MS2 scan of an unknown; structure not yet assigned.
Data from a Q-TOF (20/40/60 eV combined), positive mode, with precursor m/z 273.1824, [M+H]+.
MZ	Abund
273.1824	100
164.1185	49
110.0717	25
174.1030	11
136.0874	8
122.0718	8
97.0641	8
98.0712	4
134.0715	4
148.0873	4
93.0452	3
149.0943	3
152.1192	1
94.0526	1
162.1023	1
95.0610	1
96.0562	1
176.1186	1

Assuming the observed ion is [M+H]+, M is 273.1824 - 1.0073 = 272.1751 Da.
Tolerance 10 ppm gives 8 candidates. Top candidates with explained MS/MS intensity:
C14H20N6 +0.7 ppm, 98%
C11H21FN6O -3.5 ppm, 84%
C13H24N2O4 +5.6 ppm, 3%
C13H25ClN4 -6.1 ppm, 31%
C8H22F2N6O2 -7.7 ppm, 39%
Consensus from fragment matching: C14H20N6 (+0.7 ppm error, RDBE 8).
Here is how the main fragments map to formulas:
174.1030 C10H12N3+, loss of C4H9N3
164.1185 C9H14N3+, loss of C5H7N3
136.0874 C7H10N3+, loss of C7H11N3
122.0718 C6H8N3+, loss of C8H13N3
110.0717 C5H8N3+, loss of C9H13N3
98.0712 C4H8N3+, loss of C10H13N3
97.0641 C4H7N3+, loss of C10H14N3
Compound: 4-methyl-2-{4-[(4-methyl-4H-1,2,4-triazol-3-yl)methyl]piperidin-1-yl}pyrimidine. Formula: C14H20N6. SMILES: Cc1ccnc(N2CCC(Cc3nncn3C)CC2)n1.
